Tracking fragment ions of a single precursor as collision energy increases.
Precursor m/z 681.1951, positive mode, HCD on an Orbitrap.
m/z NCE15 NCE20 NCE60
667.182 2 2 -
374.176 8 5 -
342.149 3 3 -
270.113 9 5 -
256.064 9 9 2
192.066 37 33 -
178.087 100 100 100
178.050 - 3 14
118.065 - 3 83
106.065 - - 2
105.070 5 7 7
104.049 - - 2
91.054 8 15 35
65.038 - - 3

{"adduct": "[M+H]+", "fragments": "178.087 C10H12NO2+; 118.065 C8H8N+; 91.054 C7H7+", "formula": "C34H36N2O9S2", "smiles": "COC(=O)CN(c1ccc(CN(c2ccc(OCc3ccc(C)cc3)c(C(=O)OC)c2)S(=O)(=O)Cc2ccccc2)cc1)S(C)(=O)=O", "name": "PTP1B-IN-2"}
